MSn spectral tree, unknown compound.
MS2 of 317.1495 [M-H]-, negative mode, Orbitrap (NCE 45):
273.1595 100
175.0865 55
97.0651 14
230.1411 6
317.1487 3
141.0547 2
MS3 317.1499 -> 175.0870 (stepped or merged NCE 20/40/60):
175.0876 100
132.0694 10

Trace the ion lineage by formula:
C17H21N2O4- -(C7H10O3)-> C10H11N2O-
Question: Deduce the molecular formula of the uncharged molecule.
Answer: C17H22N2O4
Question: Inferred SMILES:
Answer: c1c(NC(=O)CC(C)(C)CC(=O)O)ccc2c1CCN2C(C)=O
